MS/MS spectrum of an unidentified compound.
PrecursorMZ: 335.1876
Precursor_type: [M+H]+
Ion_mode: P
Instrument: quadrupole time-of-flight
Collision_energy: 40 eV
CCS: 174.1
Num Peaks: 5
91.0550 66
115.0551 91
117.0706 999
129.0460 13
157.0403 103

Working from [M+H]+: M = 335.1876 - 1.0073 = 334.1803 Da.
Accurate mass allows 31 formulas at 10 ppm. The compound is C20H22N4O (+2.9 ppm, 12 rings plus double bonds).
Proposed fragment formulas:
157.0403 C9H5N2O+, loss of C11H18N2
117.0706 C9H9+, loss of C11H14N4O
115.0551 C9H7+, loss of C11H16N4O
91.0550 C7H7+, loss of C13H16N4O; benzyl/tropylium
Which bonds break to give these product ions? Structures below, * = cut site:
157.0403 *C(=O)c1ccc2nccnc2c1
117.0706 *CCc1ccc(C*)cc1
115.0551 *CCc1ccc(C*)cc1
These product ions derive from CN(C)Cc1ccc(CCNC(=O)c2ccc3nccnc3c2)cc1, molecular formula C20H22N4O.
